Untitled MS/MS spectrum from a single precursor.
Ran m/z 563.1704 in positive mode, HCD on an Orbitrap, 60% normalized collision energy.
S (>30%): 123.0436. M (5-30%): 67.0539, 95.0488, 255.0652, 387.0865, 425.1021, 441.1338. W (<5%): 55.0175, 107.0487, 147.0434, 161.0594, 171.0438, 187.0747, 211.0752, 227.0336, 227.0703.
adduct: [M+H]+
precursor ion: C34H27O8+
fragments: 387.0865 C23H15O6+, 255.0652 C15H11O4+, 123.0436 C7H7O2+
formula: C34H26O8
name: Albanol A
smiles: CC1=CC2c3c(O)cc(-c4cc5ccc(O)cc5o4)cc3OC3(c4ccc(O)cc4O)Oc4cc(O)ccc4C(C1)C23
reported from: Morus alba, Morus lhou, Sorocea bonplandii and 5 more
